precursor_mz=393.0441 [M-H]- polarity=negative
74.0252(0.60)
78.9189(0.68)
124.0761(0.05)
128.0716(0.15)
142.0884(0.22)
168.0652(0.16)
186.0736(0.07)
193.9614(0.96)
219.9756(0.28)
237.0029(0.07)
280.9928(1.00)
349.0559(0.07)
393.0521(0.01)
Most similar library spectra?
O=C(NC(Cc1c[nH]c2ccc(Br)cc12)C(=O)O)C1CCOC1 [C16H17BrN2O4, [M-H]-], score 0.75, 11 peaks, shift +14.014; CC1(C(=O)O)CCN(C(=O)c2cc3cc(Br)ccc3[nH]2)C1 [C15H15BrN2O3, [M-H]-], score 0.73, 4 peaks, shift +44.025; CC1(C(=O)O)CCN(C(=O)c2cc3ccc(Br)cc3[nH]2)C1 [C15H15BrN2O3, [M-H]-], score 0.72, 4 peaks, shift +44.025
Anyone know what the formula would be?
C17H19BrN2O4
Substructure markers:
78.9189 = bromide, 74.0252 = glycinate
What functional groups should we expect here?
carboxylic acid; amide; benzene ring; indole; aryl bromide
Resolved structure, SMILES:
O=C(CC1CCOC1)NC(Cc1c[nH]c2ccc(Br)cc12)C(=O)O
Instrument:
Bruker timsTOF Pro 2
Which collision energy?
40 eV
Collision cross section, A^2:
183.9
